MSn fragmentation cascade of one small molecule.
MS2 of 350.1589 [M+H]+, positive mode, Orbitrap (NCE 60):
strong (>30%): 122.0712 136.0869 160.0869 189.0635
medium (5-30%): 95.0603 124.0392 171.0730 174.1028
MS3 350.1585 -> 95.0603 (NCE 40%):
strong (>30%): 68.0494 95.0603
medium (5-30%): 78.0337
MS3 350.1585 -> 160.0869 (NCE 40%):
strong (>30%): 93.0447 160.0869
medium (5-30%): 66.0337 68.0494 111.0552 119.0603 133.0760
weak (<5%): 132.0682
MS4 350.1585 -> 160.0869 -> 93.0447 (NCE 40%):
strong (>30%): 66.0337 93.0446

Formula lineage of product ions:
C17H19F3N5+ -(C12H12F3N3)-> C5H7N2+
C17H19F3N5+ -(C8H9F3N2)-> C9H10N3+ -(C4H5N)-> C5H5N2+
Formula: C17H18F3N5
Smiles: Cc1ccnc(N2CC3CN(c4ccc(C(F)(F)F)nc4)CC3C2)n1
